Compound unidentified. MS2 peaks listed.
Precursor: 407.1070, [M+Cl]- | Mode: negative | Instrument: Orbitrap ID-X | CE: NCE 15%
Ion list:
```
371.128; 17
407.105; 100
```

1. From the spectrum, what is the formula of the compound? C17H17F5N4
2. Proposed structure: Fc1ccc(CN2CCC(Nc3ccc(C(F)(F)F)nn3)CC2)cc1F
